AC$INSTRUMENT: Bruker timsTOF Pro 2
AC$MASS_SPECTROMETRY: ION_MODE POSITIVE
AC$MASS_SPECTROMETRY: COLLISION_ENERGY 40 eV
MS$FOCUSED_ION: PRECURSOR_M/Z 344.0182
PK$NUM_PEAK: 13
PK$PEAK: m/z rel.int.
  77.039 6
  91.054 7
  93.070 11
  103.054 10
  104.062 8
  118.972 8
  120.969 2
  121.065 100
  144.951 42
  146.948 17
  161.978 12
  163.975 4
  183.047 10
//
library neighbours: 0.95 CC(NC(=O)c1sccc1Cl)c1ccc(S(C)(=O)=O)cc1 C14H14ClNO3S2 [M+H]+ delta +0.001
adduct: [M+H]+
formula: C14H14ClNO3S2
fragments: 183.047 C9H11O2S+, 161.978 C5H5ClNOS+, 144.951 C5H2ClOS+, 104.062 C8H8+, 103.054 C8H7+
diagnostic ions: 91.054 = benzyl/tropylium, 77.039 = phenyl
smiles: CC(NC(=O)c1ccc(Cl)s1)c1ccc(S(C)(=O)=O)cc1
